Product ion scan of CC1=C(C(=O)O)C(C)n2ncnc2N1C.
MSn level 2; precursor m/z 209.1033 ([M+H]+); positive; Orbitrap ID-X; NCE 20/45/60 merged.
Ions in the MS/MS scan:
mz_array: [56.0493, 65.0383, 80.0492, 82.0649, 94.0649, 95.0727, 97.0506, 99.0663, 123.0663, 135.0663, 149.0820, 163.0978, 165.1136, 176.0693, 191.0928, 209.1036]
intensity_array: [5, 7, 3, 14, 4, 3, 6, 7, 3, 5, 7, 5, 11, 4, 24, 100]
ion: ["C3H6N+", "C5H5+", "C5H6N+", "C5H8N+", "C6H8N+", "C6H9N+", "C3H5N4+", "C3H7N4+", "C5H7N4+", "C6H7N4+", "C7H9N4+", "C8H11N4+", "C8H13N4+", "C8H8N4O+", "C9H11N4O+", "C9H13N4O2+"]
